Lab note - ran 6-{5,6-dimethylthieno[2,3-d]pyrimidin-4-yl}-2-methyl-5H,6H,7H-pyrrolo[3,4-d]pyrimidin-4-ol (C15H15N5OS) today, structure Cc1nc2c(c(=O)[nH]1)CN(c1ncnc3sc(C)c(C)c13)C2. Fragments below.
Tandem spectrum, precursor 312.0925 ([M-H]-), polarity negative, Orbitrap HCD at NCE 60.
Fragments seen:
41.9981 | 999 CNO-
148.0510 | 819 C7H6N3O-
123.0558 | 456 C6H7N2O-
188.0282 | 428 C9H6N3S-
57.9751 | 308
164.0283 | 181 C7H6N3S-
226.0437 | 179
210.0663 | 167
104.0501 | 159
105.0451 | 154 C6H5N2-
228.0592 | 153
182.0714 | 137
